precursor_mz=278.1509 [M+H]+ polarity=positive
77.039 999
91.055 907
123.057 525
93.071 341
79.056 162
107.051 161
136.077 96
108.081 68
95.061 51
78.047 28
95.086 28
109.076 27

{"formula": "C14H19N3O3", "smiles": "Cc1cnn(C)c1C(=O)N1CCC2(C(=O)O)CCCC12", "name": "rac-(3aR,6aS)-1-(1,4-dimethyl-1H-pyrazole-5-carbonyl)-octahydrocyclopenta[b]pyrrole-3a-carboxylic acid", "instrument": "Bruker timsTOF Pro 2", "collision_energy": "60 eV"}
